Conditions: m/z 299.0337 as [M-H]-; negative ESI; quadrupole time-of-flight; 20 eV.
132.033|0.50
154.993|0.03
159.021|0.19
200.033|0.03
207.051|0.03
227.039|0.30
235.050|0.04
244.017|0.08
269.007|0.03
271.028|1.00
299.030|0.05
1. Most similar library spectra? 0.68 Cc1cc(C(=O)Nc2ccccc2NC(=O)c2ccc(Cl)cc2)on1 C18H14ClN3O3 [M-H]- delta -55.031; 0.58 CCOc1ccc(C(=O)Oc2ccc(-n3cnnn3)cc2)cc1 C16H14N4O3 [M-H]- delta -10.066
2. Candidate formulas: C10H14ClFO7 (-0.8 ppm), C14H9ClN4O2 (-1.4 ppm), C8H9F4N4O2P (+3.5 ppm), C7H13F5N2OS2 (+6.8 ppm), C7H13F4O6P (+8.0 ppm); 70 CHNOPSFCl formulas within 10 ppm
3. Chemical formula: C14H9ClN4O2
4. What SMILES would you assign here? O=C(Oc1ccc(-n2cnnn2)cc1)c1cccc(Cl)c1
5. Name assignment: 4-(1H-1,2,3,4-tetrazol-1-yl)phenyl 3-chlorobenzoate
